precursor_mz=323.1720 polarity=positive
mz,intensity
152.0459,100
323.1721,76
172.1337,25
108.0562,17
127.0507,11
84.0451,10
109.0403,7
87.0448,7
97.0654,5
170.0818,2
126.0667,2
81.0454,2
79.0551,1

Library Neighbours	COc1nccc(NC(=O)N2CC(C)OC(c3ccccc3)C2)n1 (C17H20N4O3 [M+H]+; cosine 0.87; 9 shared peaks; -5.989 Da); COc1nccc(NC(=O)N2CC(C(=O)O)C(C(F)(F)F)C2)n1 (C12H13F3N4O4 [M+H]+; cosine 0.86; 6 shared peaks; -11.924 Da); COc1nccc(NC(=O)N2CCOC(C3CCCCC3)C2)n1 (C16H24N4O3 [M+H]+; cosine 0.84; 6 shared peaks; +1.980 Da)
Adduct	[M+H]+
Formula	C15H22N4O4
Name	N-(2-methoxypyrimidin-4-yl)-2-methyl-1,9-dioxa-4-azaspiro[5.5]undecane-4-carboxamide
Smiles	COc1nccc(NC(=O)N2CC(C)OC3(CCOCC3)C2)n1
Instrument	Bruker timsTOF Pro 2
Collision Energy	stepped 20/40/60 eV
Ccs	181.8
